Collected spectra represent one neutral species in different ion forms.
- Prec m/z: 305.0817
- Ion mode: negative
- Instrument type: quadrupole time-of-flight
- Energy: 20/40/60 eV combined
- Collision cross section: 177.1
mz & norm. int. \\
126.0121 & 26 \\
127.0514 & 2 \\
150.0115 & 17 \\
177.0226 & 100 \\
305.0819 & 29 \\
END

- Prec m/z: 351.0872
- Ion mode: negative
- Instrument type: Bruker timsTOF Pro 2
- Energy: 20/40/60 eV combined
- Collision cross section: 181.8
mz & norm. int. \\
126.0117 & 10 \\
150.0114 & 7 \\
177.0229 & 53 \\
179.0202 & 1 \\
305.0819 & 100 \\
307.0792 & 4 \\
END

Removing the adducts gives 306.0890 from 305.0817 as [M-H]-; 306.0890 from 351.0872 as [M+HCOO]-.
{"formula": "C14H15ClN4O2", "fragments": "from the [M-H]- precursor, 177.0226 C9H6ClN2-", "smiles": "CC(=O)NCCNC(=O)c1cnn(-c2ccc(Cl)cc2)c1", "name": "N-(2-{[1-(4-chlorophenyl)-1H-pyrazol-4-yl]formamido}ethyl)acetamide"}
